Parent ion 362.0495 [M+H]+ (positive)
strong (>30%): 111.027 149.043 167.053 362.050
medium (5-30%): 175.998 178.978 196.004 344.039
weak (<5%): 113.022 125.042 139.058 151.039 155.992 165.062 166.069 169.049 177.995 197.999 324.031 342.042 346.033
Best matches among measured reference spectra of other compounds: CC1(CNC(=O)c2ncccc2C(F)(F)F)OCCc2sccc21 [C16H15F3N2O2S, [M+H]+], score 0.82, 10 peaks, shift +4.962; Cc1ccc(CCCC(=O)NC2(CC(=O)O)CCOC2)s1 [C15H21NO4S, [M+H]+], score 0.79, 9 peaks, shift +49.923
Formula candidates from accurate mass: C14H14Cl2F5N (-0.3 ppm), C15H14F3NO2S2 (+1.2 ppm), C12H8ClN9O3 (-4.5 ppm), C13H12FNO10 (-6.4 ppm); 136 CHNOPSFCl formulas within 10 ppm
Predicted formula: C15H14F3NO2S2
Fragment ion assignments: 344.039 C15H13F3NOS2+; 196.004 C6H5F3NOS+; 178.978 C6H2F3OS+
Degree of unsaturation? 8
SMILES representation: CC1(CNC(=O)c2ccsc2C(F)(F)F)OCCc2sccc21
Title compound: N-({4-methyl-4H,6H,7H-thieno[3,2-c]pyran-4-yl}methyl)-2-(trifluoromethyl)thiophene-3-carboxamide
MS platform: Bruker timsTOF Pro 2
CE: 20 eV
Collision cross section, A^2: 168.7
